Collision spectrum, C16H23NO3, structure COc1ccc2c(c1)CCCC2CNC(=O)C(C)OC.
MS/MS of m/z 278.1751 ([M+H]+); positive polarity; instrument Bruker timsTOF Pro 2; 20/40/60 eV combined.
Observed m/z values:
S (over 30%) at m/z 175.1128 [C12H15O+].
M (5 to 30%) at m/z 91.0549 [C7H7+] 121.0654 [C8H9O+] 131.0497 [C9H7O+] 145.0655 [C10H9O+] 146.0731 [C10H10O+] 160.0889 [C11H12O+].
CCS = 162.9
